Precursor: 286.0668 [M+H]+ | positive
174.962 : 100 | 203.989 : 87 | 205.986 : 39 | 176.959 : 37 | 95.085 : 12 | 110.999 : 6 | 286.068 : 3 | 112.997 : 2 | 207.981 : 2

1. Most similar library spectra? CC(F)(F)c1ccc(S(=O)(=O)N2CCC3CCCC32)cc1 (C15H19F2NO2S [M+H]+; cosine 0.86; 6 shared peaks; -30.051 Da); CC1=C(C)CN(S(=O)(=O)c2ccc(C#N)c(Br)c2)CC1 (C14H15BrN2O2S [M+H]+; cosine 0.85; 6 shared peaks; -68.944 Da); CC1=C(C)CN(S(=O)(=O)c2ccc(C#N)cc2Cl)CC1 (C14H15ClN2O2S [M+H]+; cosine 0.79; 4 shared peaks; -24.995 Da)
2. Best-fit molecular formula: C13H16ClNO2S
3. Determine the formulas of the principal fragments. 203.989 C7H7ClNO2S+, 174.962 C6H4ClO2S+, 110.999 C6H4Cl+, 95.085 C7H11+
4. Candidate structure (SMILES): CC1=C(C)CN(S(=O)(=O)c2ccc(Cl)cc2)CC1
5. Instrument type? Bruker timsTOF Pro 2
6. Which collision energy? 20 eV
7. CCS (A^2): 160.9
